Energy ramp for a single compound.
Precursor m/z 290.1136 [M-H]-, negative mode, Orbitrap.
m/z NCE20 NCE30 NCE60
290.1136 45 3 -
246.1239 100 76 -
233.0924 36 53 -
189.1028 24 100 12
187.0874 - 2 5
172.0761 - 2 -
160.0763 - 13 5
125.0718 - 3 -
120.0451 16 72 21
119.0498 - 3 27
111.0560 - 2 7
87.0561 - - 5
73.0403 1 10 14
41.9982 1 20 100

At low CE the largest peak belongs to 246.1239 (C13H16N3O2-); by high CE, 41.9982 (CNO-) is largest.
Deduce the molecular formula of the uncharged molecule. C14H17N3O4
Can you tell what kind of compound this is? Carboxylic acids and derivatives
Assigned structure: NCC(=O)N1CC(NC(=O)c2ccccc2)CC1C(=O)O
Any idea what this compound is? Danegaptide
